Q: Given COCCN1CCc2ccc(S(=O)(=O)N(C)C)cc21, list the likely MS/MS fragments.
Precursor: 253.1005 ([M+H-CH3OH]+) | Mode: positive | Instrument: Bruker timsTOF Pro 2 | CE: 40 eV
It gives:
#	Product m/z	RelativeIntensity	annotation
1	78.0459	3	C6H6+
2	103.0539	5	C8H7+
3	117.0576	2	C8H7N+
4	127.0514	2
5	130.0652	12	C9H8N+
6	143.0742	9	C10H9N+
7	144.0808	54	C10H10N+
8	145.0888	100	C10H11N+
CCS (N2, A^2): 159.6
